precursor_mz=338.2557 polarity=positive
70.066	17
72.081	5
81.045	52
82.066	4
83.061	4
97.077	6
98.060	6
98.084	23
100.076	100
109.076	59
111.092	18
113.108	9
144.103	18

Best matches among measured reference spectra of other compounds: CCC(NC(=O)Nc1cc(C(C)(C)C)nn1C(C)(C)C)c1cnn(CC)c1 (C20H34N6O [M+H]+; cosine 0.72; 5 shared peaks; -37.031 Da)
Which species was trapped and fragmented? [M+H]+
Q: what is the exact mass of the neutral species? 337.2478
Which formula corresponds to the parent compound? C17H31N5O2
Telltale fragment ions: 100.076 = methylene-morpholinium
Can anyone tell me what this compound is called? 1-{4-[(1-ethyl-1H-imidazol-2-yl)methyl]piperazin-1-yl}-3-(morpholin-4-yl)propan-2-ol
Compound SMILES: CCn1ccnc1CN1CCN(CC(O)CN2CCOCC2)CC1
Instrument: Bruker timsTOF Pro 2
CE: 60 eV
Collision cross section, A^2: 183.6
